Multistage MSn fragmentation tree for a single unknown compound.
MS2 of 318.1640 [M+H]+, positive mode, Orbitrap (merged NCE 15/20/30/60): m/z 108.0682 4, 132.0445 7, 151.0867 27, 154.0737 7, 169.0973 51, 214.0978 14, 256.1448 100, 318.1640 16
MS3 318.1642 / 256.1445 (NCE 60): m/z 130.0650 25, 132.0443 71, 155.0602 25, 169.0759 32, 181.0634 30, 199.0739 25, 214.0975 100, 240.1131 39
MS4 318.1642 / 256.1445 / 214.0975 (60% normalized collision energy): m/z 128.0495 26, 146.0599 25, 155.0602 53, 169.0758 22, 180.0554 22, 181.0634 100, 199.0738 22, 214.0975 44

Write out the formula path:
C17H24N3OS+, minus C2H6S gives C15H18N3O+, minus C3H6 gives C12H12N3O+
1. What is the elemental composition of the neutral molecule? C17H23N3OS
2. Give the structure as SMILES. CCSCc1cccc(NC(=O)c2cc(C(C)C)n(C)n2)c1
